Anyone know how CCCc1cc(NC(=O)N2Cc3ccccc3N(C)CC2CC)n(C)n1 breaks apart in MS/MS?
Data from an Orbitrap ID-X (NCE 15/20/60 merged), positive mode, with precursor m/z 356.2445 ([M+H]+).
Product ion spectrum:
M/Z	70.0650	121.0888	122.0966	124.0507	134.0967	137.0587	144.0811	158.0969	159.1046	166.0976	174.1279	191.1542
intensity	8	2	6	32	10	2	2	2	4	58	6	100
label	C4H8N+	C8H11N+	C8H12N+	C5H6N3O+	C9H12N+	C6H7N3O+	C10H10N+	C11H12N+	C11H13N+	C8H12N3O+	C12H16N+	C12H19N2+
